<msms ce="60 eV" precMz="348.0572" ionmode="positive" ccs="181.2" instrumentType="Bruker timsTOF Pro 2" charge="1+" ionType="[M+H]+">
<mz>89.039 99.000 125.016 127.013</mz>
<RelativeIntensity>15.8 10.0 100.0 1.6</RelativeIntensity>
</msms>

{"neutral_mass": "347.0495", "precursor_ion": "C16H15ClN3O2S+", "fragments": "125.016 C7H6Cl+; 89.039 C7H5+", "diagnostic_ions": "125.016 = chlorobenzyl", "formula": "C16H14ClN3O2S", "rdbe": "11", "groups": "aniline nitrogen, benzene ring, pyrimidine, aryl chloride", "smiles": "CS(=O)(=O)c1ccc2ncnc(NCc3ccccc3Cl)c2c1"}
